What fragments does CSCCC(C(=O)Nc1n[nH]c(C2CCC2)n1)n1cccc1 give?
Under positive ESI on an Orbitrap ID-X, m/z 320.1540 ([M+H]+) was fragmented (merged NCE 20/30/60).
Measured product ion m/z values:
106.0648:100 154.0682:48 320.1535:34 61.0104:33 272.1505:20 139.0976:11 94.0647:10 80.0491:6 111.0661:5 244.1192:5 79.0538:5 165.0769:4 188.0927:4 137.0454:4 124.0754:4 216.1243:3
